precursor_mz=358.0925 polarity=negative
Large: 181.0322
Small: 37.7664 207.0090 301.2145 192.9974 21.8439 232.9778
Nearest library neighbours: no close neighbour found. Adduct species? [M-H]-. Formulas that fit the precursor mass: C12H18N5O6P (+0.9 ppm), C19H18FNO3S (+1.8 ppm), C14H13F4N5O2 (-2.1 ppm), C17H15F2N5S (-5.1 ppm); 93 CHNOPSFCl formulas within 10 ppm. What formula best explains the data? C19H18FNO3S. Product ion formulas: 181.0322 C9H9O2S-. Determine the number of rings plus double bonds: 11. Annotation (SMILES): O=C(NC1(c2cccc(F)c2)CC1)C1CCS(=O)(=O)c2ccccc21. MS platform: Bruker timsTOF Pro 2. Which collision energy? 40 eV. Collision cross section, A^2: 192.7.
